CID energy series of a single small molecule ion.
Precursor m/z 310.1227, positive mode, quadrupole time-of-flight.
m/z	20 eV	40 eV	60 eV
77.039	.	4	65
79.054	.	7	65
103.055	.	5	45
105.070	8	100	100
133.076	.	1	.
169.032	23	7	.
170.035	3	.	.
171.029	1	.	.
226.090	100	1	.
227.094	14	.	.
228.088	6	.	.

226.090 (C11H16NO2S+) is most intense at low collision energy but is overtaken by 105.070 (C8H9+) at high collision energy.
Q: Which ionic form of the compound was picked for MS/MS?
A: [M+H]+
Q: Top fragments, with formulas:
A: 226.090 C11H16NO2S+, 169.032 C8H9O2S+, 105.070 C8H9+, 103.055 C8H7+, 77.039 C6H5+
Q: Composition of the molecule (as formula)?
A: C14H19N3O3S
Q: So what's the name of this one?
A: N,2,4-trimethyl-N-[1-(3-methyl-1,2,4-oxadiazol-5-yl)ethyl]benzene-1-sulfonamide
Q: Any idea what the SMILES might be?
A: Cc1ccc(S(=O)(=O)N(C)C(C)c2nc(C)no2)c(C)c1
